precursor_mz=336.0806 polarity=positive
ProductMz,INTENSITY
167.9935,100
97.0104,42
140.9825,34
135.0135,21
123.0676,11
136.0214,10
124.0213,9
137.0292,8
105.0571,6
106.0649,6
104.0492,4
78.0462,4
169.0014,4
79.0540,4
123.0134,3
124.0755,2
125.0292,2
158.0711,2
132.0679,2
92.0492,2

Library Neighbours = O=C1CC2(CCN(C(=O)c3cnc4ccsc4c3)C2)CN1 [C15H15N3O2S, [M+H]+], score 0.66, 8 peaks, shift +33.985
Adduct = [M+H]+
Candidate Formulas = C26H9N (-0.5 ppm), C11H13N9S2 (-0.6 ppm), C11H17ClF3NO5 (-4.2 ppm); 46 CHNOPSFCl formulas within 5 ppm
Formula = C11H13N9S2
Precursor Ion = C11H14N9S2+
Smiles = Cn1nnnc1SCc1cccc(CSc2nnnn2C)n1
Instrument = Orbitrap ID-X
Collision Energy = NCE 60%
